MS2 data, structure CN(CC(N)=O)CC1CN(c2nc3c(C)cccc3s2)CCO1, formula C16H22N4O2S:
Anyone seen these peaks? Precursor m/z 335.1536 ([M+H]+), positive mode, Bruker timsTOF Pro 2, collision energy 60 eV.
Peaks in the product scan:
tall: 191.065 150.038 164.054 123.027 149.029
medium: 189.050 177.050 148.022 175.033 138.038 163.046 203.065 176.040 106.066 164.040 130.066
Collision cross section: 172.1
